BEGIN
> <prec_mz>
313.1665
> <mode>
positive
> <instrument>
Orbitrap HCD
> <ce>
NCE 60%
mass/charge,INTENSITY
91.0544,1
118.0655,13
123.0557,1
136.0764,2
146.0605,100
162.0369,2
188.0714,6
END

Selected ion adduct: [M+H]+
Molecule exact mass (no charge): 312.1586
Label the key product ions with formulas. 188.0714 C11H10NO2+; 146.0605 C9H8NO+; 118.0655 C8H8N+
Label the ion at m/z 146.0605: C9H8NO+
Seeing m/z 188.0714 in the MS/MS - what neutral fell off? C6H11N3
Which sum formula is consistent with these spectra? C17H20N4O2
How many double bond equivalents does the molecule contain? 10
Functional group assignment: amide; benzene ring; pyrazole
Resolved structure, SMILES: CC(=O)N1CCc2cc(C(=O)Nc3c(C)c(C)nn3C)ccc21
